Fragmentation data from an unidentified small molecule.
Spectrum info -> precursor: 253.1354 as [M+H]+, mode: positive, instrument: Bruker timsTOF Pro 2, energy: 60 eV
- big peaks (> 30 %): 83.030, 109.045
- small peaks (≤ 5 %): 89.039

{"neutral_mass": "252.1274", "precursor_ion": "C13H18FN2O2+", "fragments": "109.045 C7H6F+", "diagnostic_ions": "109.045 = fluorobenzyl", "formula": "C13H17FN2O2", "smiles": "NC(=O)N(Cc1cccc(F)c1)CC1CCCO1"}
